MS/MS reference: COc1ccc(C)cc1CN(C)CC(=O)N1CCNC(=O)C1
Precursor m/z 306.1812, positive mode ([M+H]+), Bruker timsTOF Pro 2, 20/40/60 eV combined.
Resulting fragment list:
1) 135.082, 999 "C9H11O+"
2) 105.071, 602 "C8H9+"
3) 306.182, 126 "C16H24N3O3+"
4) 79.055, 119 "C6H7+"
5) 77.040, 111 "C6H5+"
6) 103.055, 108 "C8H7+"
7) 107.086, 40 "C8H11+"
